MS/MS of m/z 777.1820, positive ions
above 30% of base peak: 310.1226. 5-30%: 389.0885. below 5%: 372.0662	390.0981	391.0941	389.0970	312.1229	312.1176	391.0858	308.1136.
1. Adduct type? [2M+H]+
2. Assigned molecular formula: C14H20N4O5S2
3. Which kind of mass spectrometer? Bruker timsTOF Pro 2
4. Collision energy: 40 eV
5. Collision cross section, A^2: 258.3
